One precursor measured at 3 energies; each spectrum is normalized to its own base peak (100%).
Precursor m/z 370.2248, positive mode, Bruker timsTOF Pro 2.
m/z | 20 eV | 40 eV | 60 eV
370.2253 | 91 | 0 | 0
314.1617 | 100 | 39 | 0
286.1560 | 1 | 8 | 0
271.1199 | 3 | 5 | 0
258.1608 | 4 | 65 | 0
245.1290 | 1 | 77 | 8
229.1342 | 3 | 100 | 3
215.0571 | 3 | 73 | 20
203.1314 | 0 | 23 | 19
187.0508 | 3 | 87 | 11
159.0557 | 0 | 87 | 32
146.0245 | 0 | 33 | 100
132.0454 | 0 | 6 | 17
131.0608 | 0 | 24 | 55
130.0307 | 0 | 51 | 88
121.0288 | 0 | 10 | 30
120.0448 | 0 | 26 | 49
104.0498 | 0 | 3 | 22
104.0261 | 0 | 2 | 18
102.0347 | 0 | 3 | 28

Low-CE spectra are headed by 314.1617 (C16H20N5O2+); high-CE spectra are headed by 146.0245 (C8H4NO2+).
- What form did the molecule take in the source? [M+H]+
- Interpreted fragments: 314.1617 C16H20N5O2+, 245.1290 C14H17N2O2+, 229.1342 C14H17N2O+, 215.0571 C10H7N4O2+, 203.1314 C11H15N4+, 187.0508 C10H7N2O2+, 159.0557 C9H7N2O+, 146.0245 C8H4NO2+
- Assigned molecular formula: C20H27N5O2
- Translate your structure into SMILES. CC1CCCCN1C(=O)c1ccc(NC(=O)c2cn(C(C)(C)C)nn2)cc1
